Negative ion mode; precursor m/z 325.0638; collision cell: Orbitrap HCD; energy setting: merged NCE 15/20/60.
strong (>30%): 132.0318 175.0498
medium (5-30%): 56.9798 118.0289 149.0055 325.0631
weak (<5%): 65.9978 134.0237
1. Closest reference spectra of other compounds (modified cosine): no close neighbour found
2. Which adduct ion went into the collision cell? [M-H]-
3. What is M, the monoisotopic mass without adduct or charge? 326.0725
4. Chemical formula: C17H14N2O3S
5. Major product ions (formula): 175.0498 C9H7N2O2-, 132.0318 C7H4N2O-, 118.0289 C7H4NO-
6. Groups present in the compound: alcohol; benzene ring; furan; thiophene
7. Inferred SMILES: C(Nc1nc2ccccc2o1)C(O)c1ccc(-c2ccco2)s1
